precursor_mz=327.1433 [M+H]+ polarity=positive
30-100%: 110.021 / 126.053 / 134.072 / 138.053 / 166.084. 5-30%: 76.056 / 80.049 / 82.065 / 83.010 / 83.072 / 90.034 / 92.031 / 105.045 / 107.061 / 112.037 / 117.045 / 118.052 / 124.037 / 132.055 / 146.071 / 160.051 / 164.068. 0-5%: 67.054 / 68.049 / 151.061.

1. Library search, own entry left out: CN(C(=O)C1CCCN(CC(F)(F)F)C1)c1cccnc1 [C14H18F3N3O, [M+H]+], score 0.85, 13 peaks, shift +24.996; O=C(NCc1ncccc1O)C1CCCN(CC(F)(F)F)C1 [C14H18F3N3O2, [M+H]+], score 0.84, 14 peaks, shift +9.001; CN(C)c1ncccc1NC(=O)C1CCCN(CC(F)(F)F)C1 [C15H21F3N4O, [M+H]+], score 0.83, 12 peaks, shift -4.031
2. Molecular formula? C15H17F3N4O
3. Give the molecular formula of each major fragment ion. 166.084 C7H11F3N+; 138.053 C5H7F3N+; 134.072 C7H8N3+; 126.053 C4H7F3N+; 112.037 C3H5F3N+; 110.021 C3H3F3N+; 107.061 C6H7N2+; 83.010 C2H2F3+
4. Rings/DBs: 8
5. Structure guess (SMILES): c1c(NC(=O)C2CCCN(CC(F)(F)F)C2)ccc2c[nH]nc12
6. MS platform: Bruker timsTOF Pro 2
7. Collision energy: 60 eV
8. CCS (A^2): 176.7
